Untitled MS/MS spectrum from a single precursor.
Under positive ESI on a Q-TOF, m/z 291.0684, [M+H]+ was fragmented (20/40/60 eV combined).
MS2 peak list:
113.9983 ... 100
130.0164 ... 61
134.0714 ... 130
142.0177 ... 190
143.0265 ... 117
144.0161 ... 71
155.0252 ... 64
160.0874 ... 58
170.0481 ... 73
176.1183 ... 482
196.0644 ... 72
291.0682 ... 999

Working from [M+H]+: M = 291.0684 - 1.0073 = 290.0611 Da.
At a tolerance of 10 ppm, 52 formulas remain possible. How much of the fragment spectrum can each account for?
C10H15ClN4O2S +2.4 ppm, 95%
C9H15N4O3PS +3.0 ppm, 66%
C8H20ClN2O3PS -3.3 ppm, 76%
C9H20Cl2N2O2S -3.9 ppm, 71%
C6H13F3N6S2 +5.5 ppm, 77%
Peak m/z 196.0644 is consistent with C9H11ClN3+, a subformula of C10H15ClN4O2S but not of C6H13F3N6S2.
The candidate C10H15ClN4O2S wins on explained fragment intensity; error +2.4 ppm, RDBE 5.
Formulas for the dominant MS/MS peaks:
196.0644 C9H11ClN3+, loss of CH5NO2S
176.1183 C10H14N3+, loss of ClH2NO2S
170.0481 C7H9ClN3+, loss of C3H7NO2S
160.0874 C9H10N3+, loss of CH6ClNO2S
142.0177 C5H5ClN3+, loss of C5H11NO2S
134.0714 C7H8N3+, loss of C3H8ClNO2S
130.0164 C4H5ClN3+, loss of C6H11NO2S
113.9983 C4H3ClN2+, loss of C6H13N2O2S
Formula C10H15ClN4O2S - structure CC1CN(c2ncncc2Cl)CC1CS(N)(=O)=O.
